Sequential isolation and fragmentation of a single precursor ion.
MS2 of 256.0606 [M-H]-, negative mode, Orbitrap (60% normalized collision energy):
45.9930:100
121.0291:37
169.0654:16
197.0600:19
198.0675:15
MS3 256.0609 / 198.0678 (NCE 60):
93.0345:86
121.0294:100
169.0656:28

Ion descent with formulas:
C14H10NO4-, minus CNO2 gives C13H10O2-
{"formula": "C14H11NO4", "smiles": "O=Cc1cc(Cc2ccccc2)cc([N+](=O)[O-])c1O"}
